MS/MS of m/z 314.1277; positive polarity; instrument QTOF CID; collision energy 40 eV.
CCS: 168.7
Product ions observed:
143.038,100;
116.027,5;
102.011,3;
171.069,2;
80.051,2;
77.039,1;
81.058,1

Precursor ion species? [M+H]+
Uncharged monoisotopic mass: 313.1193
Q: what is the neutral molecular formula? C14H20ClN3O3
Assign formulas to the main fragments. 143.038 C6H8ClN2+
Notes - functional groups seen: carboxylic acid; amide; pyrazole; aryl chloride
Which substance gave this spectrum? 3-[2-(4-chloro-3,5-dimethyl-1H-pyrazol-1-yl)-N-cyclopropylacetamido]-2-methylpropanoic acid
Structural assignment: Cc1nn(CC(=O)N(CC(C)C(=O)O)C2CC2)c(C)c1Cl
